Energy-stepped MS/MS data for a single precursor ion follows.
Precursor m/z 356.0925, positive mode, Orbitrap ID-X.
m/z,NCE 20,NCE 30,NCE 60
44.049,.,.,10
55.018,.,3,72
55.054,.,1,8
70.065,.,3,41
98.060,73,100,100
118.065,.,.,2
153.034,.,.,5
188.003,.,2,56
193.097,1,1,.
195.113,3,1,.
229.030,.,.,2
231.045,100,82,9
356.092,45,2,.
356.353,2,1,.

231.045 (C10H13Cl2N2+) is most intense at low collision energy but is overtaken by 98.060 (C5H8NO+) at high collision energy.
{"adduct": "[M+H]+", "fragments": "231.045 C10H13Cl2N2+, 188.003 C8H8Cl2N+, 98.060 C5H8NO+, 70.065 C4H8N+, 55.018 C3H3O+", "formula": "C16H19Cl2N3O2", "smiles": "C(=O)(C1CCCC(=O)N1)N1CCN(c2c(Cl)cccc2Cl)CC1"}
